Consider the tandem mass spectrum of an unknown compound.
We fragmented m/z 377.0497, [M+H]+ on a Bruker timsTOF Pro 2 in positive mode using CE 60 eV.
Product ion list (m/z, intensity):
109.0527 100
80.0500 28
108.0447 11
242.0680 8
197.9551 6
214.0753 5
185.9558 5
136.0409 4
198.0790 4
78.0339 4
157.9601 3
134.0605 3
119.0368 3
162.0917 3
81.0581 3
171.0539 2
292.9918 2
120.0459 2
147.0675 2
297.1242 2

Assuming [M+H]+, what neutral mass results? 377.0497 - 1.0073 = 376.0424 Da.
The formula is C17H17BrN2O3 (+0.4 ppm, RDBE 10).
MS2 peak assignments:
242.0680 C13H10N2O3+, loss of C4H8Br
214.0753 C12H10N2O2+, loss of C5H8BrO
197.9551 C7H5BrNO+, loss of C10H13NO2
185.9558 C6H5BrNO+, loss of C11H13NO2
109.0527 C6H7NO+, loss of C11H11BrNO2
108.0447 C6H6NO+, loss of C11H12BrNO2
80.0500 C5H6N+, loss of C12H12BrNO3
For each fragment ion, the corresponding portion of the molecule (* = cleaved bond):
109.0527 *c1ccn(C)c(=O)c1
108.0447 *c1ccn(C)c(=O)c1
Correct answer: c1cn(C)c(=O)cc1C(=O)N1CC(C)(C)Oc2cc(Br)ccc21 with formula C17H17BrN2O3
